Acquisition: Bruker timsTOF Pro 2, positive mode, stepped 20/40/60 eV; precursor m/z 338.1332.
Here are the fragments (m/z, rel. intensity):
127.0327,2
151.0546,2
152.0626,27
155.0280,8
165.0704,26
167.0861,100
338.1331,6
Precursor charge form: [M+H]+
Determine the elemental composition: C19H19N3OS
Translate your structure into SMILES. Cn1ccnc1SCC(=O)NC(c1ccccc1)c1ccccc1
Can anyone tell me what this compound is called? N-(diphenylmethyl)-2-[(1-methyl-1H-imidazol-2-yl)sulfanyl]acetamide
